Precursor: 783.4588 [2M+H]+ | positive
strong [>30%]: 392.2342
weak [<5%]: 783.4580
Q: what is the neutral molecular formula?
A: C24H29N3O2
Q: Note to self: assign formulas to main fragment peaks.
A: 392.2342 C24H30N3O2+
Q: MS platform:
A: Bruker timsTOF Pro 2
Q: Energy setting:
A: 20 eV
Q: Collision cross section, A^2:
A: 286.5
